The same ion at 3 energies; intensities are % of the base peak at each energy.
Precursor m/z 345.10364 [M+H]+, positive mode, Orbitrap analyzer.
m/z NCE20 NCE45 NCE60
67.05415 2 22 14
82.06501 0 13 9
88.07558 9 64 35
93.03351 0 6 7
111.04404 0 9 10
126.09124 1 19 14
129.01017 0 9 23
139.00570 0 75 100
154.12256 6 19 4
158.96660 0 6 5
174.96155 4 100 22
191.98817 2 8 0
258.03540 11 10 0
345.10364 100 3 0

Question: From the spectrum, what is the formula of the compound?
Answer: C15H21ClN2O3S
Question: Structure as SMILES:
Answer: O=S(=O)(NCC1(N2CCOCC2)CCC1)c1ccccc1Cl
